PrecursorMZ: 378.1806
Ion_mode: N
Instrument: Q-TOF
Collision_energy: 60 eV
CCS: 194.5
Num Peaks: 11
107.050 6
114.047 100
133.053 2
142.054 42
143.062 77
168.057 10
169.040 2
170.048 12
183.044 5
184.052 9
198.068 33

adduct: [M-H]-
formula: C22H25N3O3
smiles: N(CC(OC(C)C)c1ccccc1OC)C(=O)c1c[nH]nc1-c1ccccc1
